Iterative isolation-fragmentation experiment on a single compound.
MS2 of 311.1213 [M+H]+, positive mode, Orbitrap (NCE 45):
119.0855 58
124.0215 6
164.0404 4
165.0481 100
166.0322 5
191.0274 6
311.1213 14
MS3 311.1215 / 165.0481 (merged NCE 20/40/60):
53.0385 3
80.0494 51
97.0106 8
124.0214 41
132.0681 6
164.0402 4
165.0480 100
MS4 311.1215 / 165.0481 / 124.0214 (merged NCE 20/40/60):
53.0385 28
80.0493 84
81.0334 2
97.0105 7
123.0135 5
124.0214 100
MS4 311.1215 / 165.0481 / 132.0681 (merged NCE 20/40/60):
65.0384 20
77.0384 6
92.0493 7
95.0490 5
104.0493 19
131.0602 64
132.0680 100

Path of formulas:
C18H19N2OS+, minus C10H10O gives C8H9N2S+, minus C2H3N gives C6H6NS+
C18H19N2OS+, minus C10H10O gives C8H9N2S+, minus HS gives C8H8N2+
Proposed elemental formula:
C18H18N2OS
Proposed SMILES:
Cc1ccc(CC(=O)Nc2ccc3sc(C)nc3c2)c(C)c1
